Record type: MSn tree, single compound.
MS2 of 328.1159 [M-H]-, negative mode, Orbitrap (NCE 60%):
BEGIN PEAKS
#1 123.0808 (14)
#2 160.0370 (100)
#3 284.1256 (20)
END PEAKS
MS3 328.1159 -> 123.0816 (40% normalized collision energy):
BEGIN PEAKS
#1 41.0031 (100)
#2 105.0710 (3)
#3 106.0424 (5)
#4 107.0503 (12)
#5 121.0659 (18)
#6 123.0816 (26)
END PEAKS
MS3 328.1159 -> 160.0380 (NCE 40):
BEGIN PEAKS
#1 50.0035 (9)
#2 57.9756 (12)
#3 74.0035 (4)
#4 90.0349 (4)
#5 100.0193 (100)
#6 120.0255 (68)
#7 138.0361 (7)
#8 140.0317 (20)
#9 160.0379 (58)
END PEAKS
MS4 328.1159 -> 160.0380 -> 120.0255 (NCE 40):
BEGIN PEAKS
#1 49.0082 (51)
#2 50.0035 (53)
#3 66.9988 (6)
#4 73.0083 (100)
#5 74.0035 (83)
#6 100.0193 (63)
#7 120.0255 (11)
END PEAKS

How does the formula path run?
C16H17F3NO3- -(C8H6F3NO2)-> C8H11O-
C16H17F3NO3- -(C9H12O3)-> C7H5F3N- -(F2H2)-> C7H3FN-
Give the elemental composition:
C16H18F3NO3
SMILES:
O=C(O)CC1(CC(=O)Nc2ccc(C(F)(F)F)cc2)CCCC1
